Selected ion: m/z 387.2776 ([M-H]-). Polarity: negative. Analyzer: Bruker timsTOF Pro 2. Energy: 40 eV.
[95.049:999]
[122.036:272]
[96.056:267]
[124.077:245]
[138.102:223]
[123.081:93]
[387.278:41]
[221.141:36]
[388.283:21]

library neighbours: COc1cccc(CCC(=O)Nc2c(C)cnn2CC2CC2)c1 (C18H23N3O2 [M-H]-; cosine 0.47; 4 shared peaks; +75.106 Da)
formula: C22H36N4O2
fragments: 138.102 C7H12N3-; 124.077 C7H10NO-; 123.081 C8H11O-; 122.036 C5H4N3O-; 95.049 C6H7O-
smiles: Cc1cc(NC(=O)C2CCC(NC(=O)CC3CCCCC3)CC2)nn1C(C)C
